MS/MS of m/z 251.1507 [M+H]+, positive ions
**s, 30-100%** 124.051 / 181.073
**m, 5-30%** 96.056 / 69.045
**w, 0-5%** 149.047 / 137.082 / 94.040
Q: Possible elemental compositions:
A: C12H18N4O2 (+1.8 ppm), C12H26OS2 (+3.7 ppm), C7H19ClN8 (+5.2 ppm), C11H23ClN2O2 (-5.5 ppm); 7 CHNOPSFCl formulas within 10 ppm
Q: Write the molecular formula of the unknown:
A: C12H18N4O2
Q: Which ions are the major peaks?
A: 181.073 C7H9N4O2+
Q: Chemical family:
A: Organoheterocyclic compounds / Imidazopyrimidines
Q: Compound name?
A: Theophylline, 7-isopentyl-
Q: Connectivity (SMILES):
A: CC(C)CCn1cnc2c1c(=O)n(C)c(=O)n2C
Q: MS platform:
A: Bruker timsTOF Pro 2
Q: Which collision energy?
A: 40 eV
Q: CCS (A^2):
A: 158.7
